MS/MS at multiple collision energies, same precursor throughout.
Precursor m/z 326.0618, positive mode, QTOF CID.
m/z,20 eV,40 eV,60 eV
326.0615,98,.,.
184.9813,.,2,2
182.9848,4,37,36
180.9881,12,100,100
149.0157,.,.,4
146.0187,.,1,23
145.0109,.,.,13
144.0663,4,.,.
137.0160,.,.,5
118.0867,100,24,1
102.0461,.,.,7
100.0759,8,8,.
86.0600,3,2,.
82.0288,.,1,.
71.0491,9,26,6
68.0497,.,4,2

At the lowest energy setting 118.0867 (C5H12NO2+) is the base peak; at the highest, 180.9881 (C9H6ClS+) is.
ADDUCT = [M+H]+
FRAGMENTS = 180.9881 C9H6ClS+; 146.0187 C9H6S+; 145.0109 C9H5S+; 118.0867 C5H12NO2+; 71.0491 C4H7O+
FORMULA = C15H16ClNO3S
SMILES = COCC1(O)CN(C(=O)Cc2csc3ccc(Cl)cc23)C1
NAME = 2-(5-chloro-1-benzothiophen-3-yl)-1-[3-hydroxy-3-(methoxymethyl)azetidin-1-yl]ethan-1-one
